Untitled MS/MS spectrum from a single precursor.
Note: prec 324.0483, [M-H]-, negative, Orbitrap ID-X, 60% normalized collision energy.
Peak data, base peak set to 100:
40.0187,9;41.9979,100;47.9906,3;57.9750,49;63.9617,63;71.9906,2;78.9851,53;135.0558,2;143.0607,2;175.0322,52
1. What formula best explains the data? C13H15N3O3S2
2. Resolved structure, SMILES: CS(=O)(=O)CCNC(=O)Nc1cc(-c2ccccc2)ns1
